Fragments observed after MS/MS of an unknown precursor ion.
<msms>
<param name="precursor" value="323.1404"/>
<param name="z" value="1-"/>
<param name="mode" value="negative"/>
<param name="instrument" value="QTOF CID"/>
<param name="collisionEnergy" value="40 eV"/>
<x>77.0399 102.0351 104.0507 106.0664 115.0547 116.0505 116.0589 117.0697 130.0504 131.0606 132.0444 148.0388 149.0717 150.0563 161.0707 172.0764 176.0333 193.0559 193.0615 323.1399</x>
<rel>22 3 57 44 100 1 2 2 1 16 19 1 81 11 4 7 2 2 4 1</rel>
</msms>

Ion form [M-H]-; neutral M computed as 323.1404 + 1.0073 = 324.1477.
Only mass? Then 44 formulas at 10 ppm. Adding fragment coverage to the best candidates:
C19H20N2O3 +0.9 ppm, 100%
C12H20N8OS -1.2 ppm, 100%
C16H21FN2O4 -2.6 ppm, 100%
C13H21N6O2P +4.1 ppm, 100%
C12H17FN8O2 +5.6 ppm, 100%
Equal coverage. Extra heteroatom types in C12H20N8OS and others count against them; C19H20N2O3 stands (+0.9 ppm, RDBE 11).
Working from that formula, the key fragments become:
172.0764 C11H10NO-, loss of C8H9NO2
150.0563 C8H8NO2-, loss of C11H11NO
149.0717 C8H9N2O-, loss of C11H10O2
132.0444 C8H6NO-, loss of C11H13NO2
131.0606 C8H7N2-, loss of C11H12O3
115.0547 C9H7-, loss of C10H12N2O3
106.0664 C7H8N-, loss of C12H11NO3
104.0507 C7H6N-, loss of C12H13NO3
77.0399 C6H5-, loss of C13H14N2O3
All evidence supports C19H20N2O3 with the connectivity O=C(NCc1cccc(C(=O)O)c1)NCC1CCc2ccccc21.
